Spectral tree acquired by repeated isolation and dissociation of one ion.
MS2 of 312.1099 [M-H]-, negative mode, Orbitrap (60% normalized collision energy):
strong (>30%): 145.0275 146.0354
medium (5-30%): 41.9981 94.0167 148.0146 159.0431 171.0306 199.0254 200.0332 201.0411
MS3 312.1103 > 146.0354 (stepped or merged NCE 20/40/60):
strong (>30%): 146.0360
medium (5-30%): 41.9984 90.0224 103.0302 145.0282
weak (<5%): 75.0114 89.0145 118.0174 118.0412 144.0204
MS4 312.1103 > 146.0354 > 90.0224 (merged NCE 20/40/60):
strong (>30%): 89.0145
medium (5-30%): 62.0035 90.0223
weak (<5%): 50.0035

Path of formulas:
C15H14N5O3- -(C8H10N2O2)-> C7H4N3O- -(C2H2NO)-> C5H2N2-
Neutral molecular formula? C15H15N5O3. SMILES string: N1(C(=O)c2cc3c(=O)nc[nH]c3cn2)CCN(C2CC2)C(=O)C1.
